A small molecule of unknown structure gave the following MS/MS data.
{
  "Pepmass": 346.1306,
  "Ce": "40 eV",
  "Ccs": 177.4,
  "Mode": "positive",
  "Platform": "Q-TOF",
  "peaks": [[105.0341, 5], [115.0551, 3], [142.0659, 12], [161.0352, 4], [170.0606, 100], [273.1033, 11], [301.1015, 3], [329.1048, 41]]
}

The [M+H]+ assignment implies a neutral mass of 346.1306 - 1.0073 = 345.1233 Da.
65 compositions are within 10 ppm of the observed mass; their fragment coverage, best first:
C14H18F3N5S -0.5 ppm, 100%
C16H16FN5O3 -1.1 ppm, 100%
C19H15N5O2 +2.2 ppm, 100%
C17H20N3O3P -2.6 ppm, 100%
Rather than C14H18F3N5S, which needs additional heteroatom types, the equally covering C19H15N5O2 is selected (+2.2 ppm, RDBE 15).
Top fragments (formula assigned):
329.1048 C19H13N4O2+, loss of ammonia (H3N)
170.0606 C11H8NO+, loss of C8H8N4O
142.0659 C10H8N+, loss of C9H8N4O2
105.0341 C7H5O+, loss of C12H11N5O; benzoyl
Identified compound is N-(3-carbamoyl-1H-indazol-5-yl)-2-methylquinoline-6-carboxamide; C19H15N5O2; Cc1ccc2cc(C(=O)Nc3ccc4[nH]nc(C(N)=O)c4c3)ccc2n1
